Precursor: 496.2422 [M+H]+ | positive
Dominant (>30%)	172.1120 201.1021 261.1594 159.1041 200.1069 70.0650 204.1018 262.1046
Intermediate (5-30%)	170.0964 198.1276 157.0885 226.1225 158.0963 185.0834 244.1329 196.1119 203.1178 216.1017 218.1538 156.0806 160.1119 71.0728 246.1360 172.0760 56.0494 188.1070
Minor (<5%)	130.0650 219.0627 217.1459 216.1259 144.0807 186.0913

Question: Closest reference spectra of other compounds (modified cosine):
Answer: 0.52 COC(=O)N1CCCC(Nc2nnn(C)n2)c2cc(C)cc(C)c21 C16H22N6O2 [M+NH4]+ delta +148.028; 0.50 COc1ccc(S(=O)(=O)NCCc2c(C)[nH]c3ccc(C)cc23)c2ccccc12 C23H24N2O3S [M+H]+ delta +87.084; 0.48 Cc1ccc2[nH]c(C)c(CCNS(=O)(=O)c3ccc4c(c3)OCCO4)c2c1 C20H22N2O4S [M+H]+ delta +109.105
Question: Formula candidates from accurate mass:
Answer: C25H32F3N3O4 (+0.9 ppm), C28H34FN3O2S (-1.3 ppm), C20H36ClF2N7OS (-1.9 ppm), C15H39ClN7O7P (+2.4 ppm), C18H37F4N5O2S2 (+4.9 ppm); 105 CHNOPSFCl formulas within 5 ppm
Question: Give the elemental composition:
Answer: C25H32F3N3O4
Question: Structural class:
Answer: Organoheterocyclic compounds > Indoles and derivatives > Indolecarboxylic acids and derivatives
Question: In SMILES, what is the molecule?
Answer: CC(Cc1cc2c(c(C(N)=O)c1)N(CCCO)CC2)NCCOc1ccccc1OCC(F)(F)F
Question: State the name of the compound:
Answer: Silodosin
Question: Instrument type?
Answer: Orbitrap ID-X
Question: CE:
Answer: NCE 60%
